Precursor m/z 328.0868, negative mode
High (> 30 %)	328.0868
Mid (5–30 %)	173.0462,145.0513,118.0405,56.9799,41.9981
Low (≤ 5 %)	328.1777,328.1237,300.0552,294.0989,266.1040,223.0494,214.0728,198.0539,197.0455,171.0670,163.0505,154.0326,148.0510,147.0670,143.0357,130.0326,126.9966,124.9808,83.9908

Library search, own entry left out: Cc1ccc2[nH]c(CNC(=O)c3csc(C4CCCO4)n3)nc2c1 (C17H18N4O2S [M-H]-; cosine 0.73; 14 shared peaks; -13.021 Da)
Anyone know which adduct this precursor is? [M-H]-
Molecular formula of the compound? C15H15N5O2S
What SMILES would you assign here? O=C(NCc1nc2ncccc2[nH]1)c1csc(C2CCCO2)n1
MS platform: Orbitrap ID-X
Energy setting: NCE 20/45/60 merged
